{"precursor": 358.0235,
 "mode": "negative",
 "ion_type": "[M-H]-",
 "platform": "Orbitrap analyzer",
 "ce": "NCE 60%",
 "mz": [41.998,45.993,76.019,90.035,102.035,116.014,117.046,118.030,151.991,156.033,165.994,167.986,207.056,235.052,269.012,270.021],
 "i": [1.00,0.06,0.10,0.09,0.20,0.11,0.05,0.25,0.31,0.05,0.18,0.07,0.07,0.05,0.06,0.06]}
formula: C16H10ClN3O5
fragments: 269.012 C14H6ClN2O2-, 207.056 C13H7N2O-, 118.030 C7H4NO-, 116.014 C7H2NO-, 102.035 C7H4N-, 90.035 C6H4N-, 76.019 C5H2N-, 41.998 CNO-
diagnostic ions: 41.998 = cyanate
class: Carboxylic acids and derivatives / Amino acids, peptides, and analogues
name: 3-[(3-chloro-4-hydroxyphenyl)amino]-4-(2-nitrophenyl)-2,5-dihydro-1H-pyrrole-2,5-dione
smiles: O=C1NC(=O)C(c2ccccc2[N+](=O)[O-])=C1Nc1ccc(O)c(Cl)c1
